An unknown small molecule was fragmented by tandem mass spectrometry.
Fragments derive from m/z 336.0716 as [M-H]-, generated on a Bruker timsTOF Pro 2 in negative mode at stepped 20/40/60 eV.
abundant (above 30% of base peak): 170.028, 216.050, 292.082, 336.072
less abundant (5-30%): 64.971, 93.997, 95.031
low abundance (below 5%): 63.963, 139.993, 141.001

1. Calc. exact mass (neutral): 337.0784
2. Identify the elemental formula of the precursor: C16H15FNO4S-
3. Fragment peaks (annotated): 292.082 C15H15FNO2S-, 216.050 C9H11FNO2S-, 170.028 C7H8NO2S-, 95.031 C6H4F-, 93.997 CH4NO2S-, 64.971 HO2S-, 63.963 O2S-
4. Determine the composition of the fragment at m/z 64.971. HO2S-
5. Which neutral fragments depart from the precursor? CO2 (carbon dioxide) to 292.082
6. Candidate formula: C16H16FNO4S
7. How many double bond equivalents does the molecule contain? 9
8. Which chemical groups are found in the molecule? carboxylic acid; sulfonamide; benzene ring; aryl fluoride
9. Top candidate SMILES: CC(c1ccccc1F)N(C)S(=O)(=O)c1cccc(C(=O)O)c1
